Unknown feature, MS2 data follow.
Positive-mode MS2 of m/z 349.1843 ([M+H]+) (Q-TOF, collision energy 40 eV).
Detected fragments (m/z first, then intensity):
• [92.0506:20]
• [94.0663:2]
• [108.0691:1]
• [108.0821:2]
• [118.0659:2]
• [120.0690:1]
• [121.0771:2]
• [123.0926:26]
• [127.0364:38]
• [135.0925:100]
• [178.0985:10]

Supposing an [M+H]+ ion, M works out to 349.1843 - 1.0073 = 348.1770 Da.
Of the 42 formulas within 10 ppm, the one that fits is C18H22F2N4O (+2.5 ppm, RDBE 9).
Explained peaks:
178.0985 C9H12N3O+, loss of C9H11F2N
127.0364 C7H5F2+, loss of C11H18N4O
The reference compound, CCN(Cc1c(F)cccc1F)C(=O)NCc1cccnc1N(C)C, has the formula C18H22F2N4O.
